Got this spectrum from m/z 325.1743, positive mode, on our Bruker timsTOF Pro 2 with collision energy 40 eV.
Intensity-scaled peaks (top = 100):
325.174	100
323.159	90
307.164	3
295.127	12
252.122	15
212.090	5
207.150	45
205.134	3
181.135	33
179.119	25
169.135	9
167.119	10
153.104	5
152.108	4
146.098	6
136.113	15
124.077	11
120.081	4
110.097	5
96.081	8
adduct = [M+H]+
formula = C14H23F3N2O3
groups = lactam; alcohol; tertiary amine; piperidine; trifluoromethyl
smiles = CN1CCC2(CCN(CC(O)COCC(F)(F)F)CC2)C1=O
